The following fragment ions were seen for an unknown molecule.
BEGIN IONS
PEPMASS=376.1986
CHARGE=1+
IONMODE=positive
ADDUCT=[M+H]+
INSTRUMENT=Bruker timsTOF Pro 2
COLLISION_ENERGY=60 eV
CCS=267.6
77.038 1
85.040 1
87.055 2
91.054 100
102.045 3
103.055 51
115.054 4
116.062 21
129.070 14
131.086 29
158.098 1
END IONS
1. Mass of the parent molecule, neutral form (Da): 375.1907
2. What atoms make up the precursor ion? C18H26N5O4+
3. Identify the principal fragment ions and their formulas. 131.086 C10H11+; 129.070 C10H9+; 116.062 C9H8+; 115.054 C9H7+; 103.055 C8H7+; 91.054 C7H7+
4. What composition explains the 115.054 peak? C9H7+
5. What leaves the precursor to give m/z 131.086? C8H15N5O4
6. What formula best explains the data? C18H25N5O4
7. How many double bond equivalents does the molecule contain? 9
8. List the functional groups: amide; tertiary amine; urea; benzene ring
9. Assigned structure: CNC(=O)NC(=O)CN(CC(=O)NC(=O)NC)CC1(c2ccccc2)CC1
10. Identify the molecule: 3-methyl-1-[2-({2-[(methylcarbamoyl)amino]-2-oxoethyl}[(1-phenylcyclopropyl)methyl]amino)acetyl]urea
